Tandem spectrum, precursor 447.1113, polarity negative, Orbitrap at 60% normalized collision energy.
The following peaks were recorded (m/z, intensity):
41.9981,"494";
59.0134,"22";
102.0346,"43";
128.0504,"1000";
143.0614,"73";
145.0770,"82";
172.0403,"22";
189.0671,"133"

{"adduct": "[M+Cl]-", "neutral_mass": "412.1423", "precursor_ion": "C25H20ClN2O4-", "fragments": "189.0671 C10H9N2O2-, 145.0770 C9H9N2-, 143.0614 C9H7N2-, 128.0504 C9H6N-, 41.9981 CNO-", "diagnostic_ions": "59.0134 = acetate or sugar cross-ring ion; 41.9981 = cyanate", "formula": "C25H20N2O4", "rdbe": "17", "groups": "carboxylic acid; nitrile; carbamate; benzene ring", "smiles": "C(C(=O)O)C(NC(=O)OCC1c2ccccc2-c2ccccc21)c1ccc(C#N)cc1"}
